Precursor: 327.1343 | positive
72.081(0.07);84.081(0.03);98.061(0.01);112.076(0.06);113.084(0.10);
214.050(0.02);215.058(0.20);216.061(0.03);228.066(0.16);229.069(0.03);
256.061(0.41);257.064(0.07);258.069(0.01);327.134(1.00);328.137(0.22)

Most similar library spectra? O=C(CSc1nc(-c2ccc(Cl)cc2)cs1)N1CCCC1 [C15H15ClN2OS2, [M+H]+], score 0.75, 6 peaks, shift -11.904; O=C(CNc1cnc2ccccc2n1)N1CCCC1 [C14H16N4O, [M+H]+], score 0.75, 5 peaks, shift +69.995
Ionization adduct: [M+H-CH3OH]+
Neutral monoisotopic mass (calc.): 358.1529
Which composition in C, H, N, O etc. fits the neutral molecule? C19H22N2O5
What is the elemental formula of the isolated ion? C18H19N2O4+
Main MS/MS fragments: 256.061 C14H10NO4+; 228.066 C13H10NO3+; 113.084 C6H11NO+; 112.076 C6H10NO+; 72.081 C4H10N+
Losses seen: C4H9N (pyrrolidine) to 256.061
RDB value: 10
Proposed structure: COCc1ccc(C(=O)Nc2cccc(OCC(=O)N3CCCC3)c2)o1
Annotated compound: 5-(methoxymethyl)-N-{3-[2-oxo-2-(pyrrolidin-1-yl)ethoxy]phenyl}furan-2-carboxamide
Instrument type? Bruker timsTOF Pro 2
Which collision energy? 20 eV
Collision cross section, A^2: 178.8
